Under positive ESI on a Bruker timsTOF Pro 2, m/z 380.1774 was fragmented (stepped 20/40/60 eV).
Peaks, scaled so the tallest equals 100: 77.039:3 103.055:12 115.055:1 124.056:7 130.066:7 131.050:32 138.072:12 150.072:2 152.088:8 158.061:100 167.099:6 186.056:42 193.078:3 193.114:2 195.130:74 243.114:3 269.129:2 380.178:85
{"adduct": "[M+H]+", "formula": "C22H22FN3O2", "smiles": "O=C(Cc1cc2ccccc2c(=O)[nH]1)N1CCCN(c2ccccc2F)CC1", "name": "3-{2-[4-(2-fluorophenyl)-1,4-diazepan-1-yl]-2-oxoethyl}-1,2-dihydroisoquinolin-1-one"}
